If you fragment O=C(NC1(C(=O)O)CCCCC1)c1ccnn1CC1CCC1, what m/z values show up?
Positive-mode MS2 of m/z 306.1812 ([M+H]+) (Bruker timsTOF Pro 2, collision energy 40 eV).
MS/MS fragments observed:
m/z  abundance  label
81.0704  5  C6H9+
95.0243  100  C4H3N2O+
98.0969  82  C6H12N+
112.0511  8  C4H6N3O+
175.0875  6  C10H11N2O+
192.1141  42  C10H14N3O+
Ion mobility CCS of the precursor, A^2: 176.6
